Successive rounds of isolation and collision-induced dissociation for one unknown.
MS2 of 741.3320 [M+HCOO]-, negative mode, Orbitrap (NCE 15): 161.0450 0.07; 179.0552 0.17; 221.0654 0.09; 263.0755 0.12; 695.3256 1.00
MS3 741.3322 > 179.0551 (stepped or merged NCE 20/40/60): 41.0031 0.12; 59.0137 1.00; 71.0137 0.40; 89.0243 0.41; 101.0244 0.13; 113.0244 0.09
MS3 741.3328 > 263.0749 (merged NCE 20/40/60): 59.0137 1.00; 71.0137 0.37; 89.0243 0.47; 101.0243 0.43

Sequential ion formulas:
C36H53O16- -(C30H42O10)-> C6H11O6-
Q: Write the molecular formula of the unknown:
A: C35H52O14
Q: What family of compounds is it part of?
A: Steroidal glycosides
Q: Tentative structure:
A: CC12CCC(OC3OC(CO)C(O)C(OC4OC(CO)C(O)C(O)C4O)C3O)CC1=CCC1C2CCC2(C)C(=C3COC(=O)C3)CCC12O
